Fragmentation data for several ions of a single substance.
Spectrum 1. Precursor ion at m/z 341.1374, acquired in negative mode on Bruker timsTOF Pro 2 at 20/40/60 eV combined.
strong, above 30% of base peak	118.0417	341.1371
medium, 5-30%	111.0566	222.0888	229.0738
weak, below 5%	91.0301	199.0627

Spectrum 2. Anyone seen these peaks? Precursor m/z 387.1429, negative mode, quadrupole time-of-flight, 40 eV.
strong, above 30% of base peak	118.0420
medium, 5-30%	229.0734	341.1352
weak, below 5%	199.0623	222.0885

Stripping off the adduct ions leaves 342.1447 from 341.1374 as [M-H]-, 342.1447 from 387.1429 as [M+HCOO]-.
Elemental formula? C16H18N6O3
Which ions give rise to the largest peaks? from the [M+HCOO]- precursor, 341.1352 C16H17N6O3-; 229.0734 C11H9N4O2-; 199.0623 C10H7N4O-; 118.0420 C6H4N3-
Structure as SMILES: CCn1cc(OC2COCC2NC(=O)c2cnn3ccncc23)cn1
Which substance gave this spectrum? N-[(3S,4S)-4-[(1-ethyl-1H-pyrazol-4-yl)oxy]oxolan-3-yl]pyrazolo[1,5-a]pyrazine-3-carboxamide
